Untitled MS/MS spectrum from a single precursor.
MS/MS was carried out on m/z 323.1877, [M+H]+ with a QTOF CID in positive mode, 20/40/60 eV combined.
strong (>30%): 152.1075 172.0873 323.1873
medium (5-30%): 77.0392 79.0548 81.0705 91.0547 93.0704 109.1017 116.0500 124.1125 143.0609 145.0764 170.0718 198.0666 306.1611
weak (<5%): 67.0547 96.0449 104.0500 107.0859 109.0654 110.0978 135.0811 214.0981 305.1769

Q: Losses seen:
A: H3N (ammonia) to 306.1611
Q: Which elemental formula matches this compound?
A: C19H22N4O
Q: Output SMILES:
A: O=C(CC1CC2CCC(C1)N2)Nc1cnc(-c2ccccc2)nc1
Q: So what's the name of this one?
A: 2-{8-azabicyclo[3.2.1]octan-3-yl}-N-(2-phenylpyrimidin-5-yl)acetamide
